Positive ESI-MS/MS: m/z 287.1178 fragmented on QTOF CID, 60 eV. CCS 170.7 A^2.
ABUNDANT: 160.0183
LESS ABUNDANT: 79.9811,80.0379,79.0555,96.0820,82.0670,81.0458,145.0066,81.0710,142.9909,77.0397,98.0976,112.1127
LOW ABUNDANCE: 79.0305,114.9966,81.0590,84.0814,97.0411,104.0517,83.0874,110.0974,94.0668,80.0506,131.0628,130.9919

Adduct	[M+H]+
Formula	C11H18N4O3S
Smiles	CC(C)C1CCN1C(=O)Cn1cc(S(N)(=O)=O)cn1
